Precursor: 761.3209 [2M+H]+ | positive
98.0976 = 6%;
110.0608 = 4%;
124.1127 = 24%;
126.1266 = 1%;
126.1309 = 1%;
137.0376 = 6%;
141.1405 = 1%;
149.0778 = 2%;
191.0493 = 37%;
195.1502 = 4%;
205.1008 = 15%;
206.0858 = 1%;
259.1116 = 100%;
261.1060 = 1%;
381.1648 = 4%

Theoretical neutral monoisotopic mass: 380.1570. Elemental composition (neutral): C19H25FN2O3S. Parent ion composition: C38H51F2N4O6S2+. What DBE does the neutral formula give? 8. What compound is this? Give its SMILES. O=C(C1CCC1c1ccc(F)cc1)N1CC(S(=O)(=O)NC2CCCC2)C1. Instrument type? Bruker timsTOF Pro 2. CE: 60 eV. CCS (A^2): 265.3.
